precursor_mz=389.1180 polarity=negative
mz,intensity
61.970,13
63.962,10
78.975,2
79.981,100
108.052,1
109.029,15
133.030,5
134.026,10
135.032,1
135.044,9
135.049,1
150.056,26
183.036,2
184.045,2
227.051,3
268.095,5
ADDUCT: [M-H]-
NEUTRAL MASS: 390.1249
FORMULA: C19H22N2O5S
SMILES: Cc1cc(C(=O)NC(C)c2ccc3c(c2)OCCO3)cc(S(N)(=O)=O)c1C
NAME: N-[1-(2,3-dihydro-1,4-benzodioxin-6-yl)ethyl]-3,4-dimethyl-5-sulfamoylbenzamide
INSTRUMENT: Bruker timsTOF Pro 2
COLLISION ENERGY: 60 eV
CCS: 204.9
